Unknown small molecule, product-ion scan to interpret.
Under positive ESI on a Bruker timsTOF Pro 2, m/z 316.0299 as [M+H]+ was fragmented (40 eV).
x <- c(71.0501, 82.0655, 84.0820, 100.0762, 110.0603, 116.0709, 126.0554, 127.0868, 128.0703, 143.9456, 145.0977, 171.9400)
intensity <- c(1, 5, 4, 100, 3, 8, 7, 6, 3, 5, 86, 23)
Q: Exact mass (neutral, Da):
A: 315.0219
Q: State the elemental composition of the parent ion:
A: C11H15BrN3O3+
Q: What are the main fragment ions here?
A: 171.9400 C5H3BrNO+, 145.0977 C6H13N2O2+, 143.9456 C4H3BrN+, 127.0868 C6H11N2O+, 126.0554 C6H8NO2+, 116.0709 C5H10NO2+, 100.0762 C5H10NO+, 82.0655 C5H8N+
Q: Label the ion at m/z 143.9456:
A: C4H3BrN+
Q: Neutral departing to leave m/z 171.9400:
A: C6H12N2O2
Q: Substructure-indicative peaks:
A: 84.0820 = tetrahydropyridinium (piperidine type)
Q: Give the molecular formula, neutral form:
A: C11H14BrN3O3
Q: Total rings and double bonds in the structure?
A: 6
Q: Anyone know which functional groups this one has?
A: amide; alcohol; piperidine; aryl bromide
Q: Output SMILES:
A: NC(=O)C1(O)CCCN(C(=O)c2cc(Br)c[nH]2)C1
